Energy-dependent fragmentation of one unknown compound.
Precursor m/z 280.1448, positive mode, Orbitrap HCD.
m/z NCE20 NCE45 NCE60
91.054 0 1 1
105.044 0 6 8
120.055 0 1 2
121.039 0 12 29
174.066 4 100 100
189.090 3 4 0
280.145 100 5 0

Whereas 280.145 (C17H18N3O+) is the most intense fragment under gentle conditions, 174.066 (C9H8N3O+) prevails under harsh ones.
Ionization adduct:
[M+H]+
Assign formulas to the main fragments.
174.066 C9H8N3O+; 121.039 C6H5N2O+
What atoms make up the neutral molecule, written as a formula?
C17H17N3O
Tentative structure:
CCC(Cc1ccccc1)c1nc(-c2cccnc2)no1
